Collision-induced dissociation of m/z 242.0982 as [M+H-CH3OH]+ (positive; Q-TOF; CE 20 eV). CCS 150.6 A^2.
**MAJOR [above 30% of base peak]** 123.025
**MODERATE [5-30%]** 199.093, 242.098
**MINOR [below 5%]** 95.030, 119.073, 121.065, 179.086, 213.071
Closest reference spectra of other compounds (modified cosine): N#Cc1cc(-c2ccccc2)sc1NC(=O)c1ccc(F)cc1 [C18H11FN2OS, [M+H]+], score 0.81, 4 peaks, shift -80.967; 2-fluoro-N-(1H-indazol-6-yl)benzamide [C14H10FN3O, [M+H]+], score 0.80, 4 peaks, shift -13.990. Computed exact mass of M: 273.1165. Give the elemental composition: C16H16FNO2. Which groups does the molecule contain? amide, methoxy, benzene ring, aryl fluoride. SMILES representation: COCc1cccc(CNC(=O)c2ccc(F)cc2)c1.
